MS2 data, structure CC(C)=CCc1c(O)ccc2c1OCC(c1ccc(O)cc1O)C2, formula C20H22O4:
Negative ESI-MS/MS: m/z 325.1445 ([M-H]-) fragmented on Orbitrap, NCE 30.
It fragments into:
(108.022 9) C6H4O2-; (109.029 38) C6H5O2-; (121.029 35) C7H5O2-; (135.045 89) C8H7O2-; (147.045 28) C9H7O2-; (173.060 6) C11H9O2-; (177.092 33) C11H13O2-; (189.092 34) C12H13O2-; (203.107 100) C13H15O2-; (215.071 5) C13H11O3-; (215.107 25) C14H15O2-; (216.115 6) C14H16O2-; (256.073 16) C15H12O4-; (281.153 8) C19H21O2-; (325.142 60) C20H21O4-
